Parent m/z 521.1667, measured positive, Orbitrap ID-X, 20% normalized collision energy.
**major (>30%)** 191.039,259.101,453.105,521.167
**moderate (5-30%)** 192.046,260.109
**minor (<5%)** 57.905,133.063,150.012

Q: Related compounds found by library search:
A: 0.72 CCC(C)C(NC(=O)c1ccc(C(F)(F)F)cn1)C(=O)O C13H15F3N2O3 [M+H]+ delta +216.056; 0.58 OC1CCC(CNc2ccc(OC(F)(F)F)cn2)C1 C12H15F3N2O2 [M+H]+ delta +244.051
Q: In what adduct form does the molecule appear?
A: [M+H]+
Q: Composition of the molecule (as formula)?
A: C27H28N4O3S2
Q: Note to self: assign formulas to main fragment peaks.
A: 453.105 C22H21N4O3S2+; 259.101 C13H15N4S+; 191.039 C8H7N4S+
Q: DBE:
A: 16
Q: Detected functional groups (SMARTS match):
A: sulfone; thioether; benzene ring; pyridine
Q: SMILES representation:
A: Cc1cc(OCc2nnc(SC3CCCC3)n2-c2cccnc2)ccc1-c1ccc(S(C)(=O)=O)cc1
